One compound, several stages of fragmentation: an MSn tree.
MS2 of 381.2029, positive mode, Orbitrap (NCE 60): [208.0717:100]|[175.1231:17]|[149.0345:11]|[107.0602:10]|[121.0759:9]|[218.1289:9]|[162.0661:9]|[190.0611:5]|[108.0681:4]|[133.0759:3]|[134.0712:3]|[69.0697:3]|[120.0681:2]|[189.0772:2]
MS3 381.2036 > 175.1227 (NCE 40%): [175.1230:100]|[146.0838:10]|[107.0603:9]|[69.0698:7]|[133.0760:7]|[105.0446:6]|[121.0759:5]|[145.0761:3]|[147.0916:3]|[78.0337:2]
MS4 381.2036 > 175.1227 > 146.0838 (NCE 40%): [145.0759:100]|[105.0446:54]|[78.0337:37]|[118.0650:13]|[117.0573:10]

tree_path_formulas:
C20H25N6O2+ -(C9H10N4O2)-> C11H15N2+ -(C2H5)-> C9H10N2+
What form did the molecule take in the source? [M+H]+
Molecular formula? C20H24N6O2
Structure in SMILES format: Cn1cc(C(=O)NCC2CCN(c3ccncc3)CC2)c(=O)c2cnn(C)c21
Annotated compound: 1,7-dimethyl-4-oxo-N-{[1-(pyridin-4-yl)piperidin-4-yl]methyl}-1H,4H,7H-pyrazolo[3,4-b]pyridine-5-carboxamide
